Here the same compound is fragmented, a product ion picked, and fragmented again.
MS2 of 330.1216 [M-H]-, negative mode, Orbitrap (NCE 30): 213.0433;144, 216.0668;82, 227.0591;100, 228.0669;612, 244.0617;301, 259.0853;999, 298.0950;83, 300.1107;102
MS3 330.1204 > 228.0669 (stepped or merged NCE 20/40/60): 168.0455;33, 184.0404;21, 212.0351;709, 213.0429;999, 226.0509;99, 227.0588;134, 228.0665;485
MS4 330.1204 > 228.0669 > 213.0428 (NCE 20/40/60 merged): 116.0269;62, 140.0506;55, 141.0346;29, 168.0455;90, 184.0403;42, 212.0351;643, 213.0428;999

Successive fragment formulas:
C15H16N5O4- -(C2H6N4O)-> C13H10NO3- -(CH3)-> C12H7NO3-
formula	C15H17N5O4
smiles	CC1=C(C(=O)OC)C(c2ccc(OC)cc2OC)n2nnnc2N1
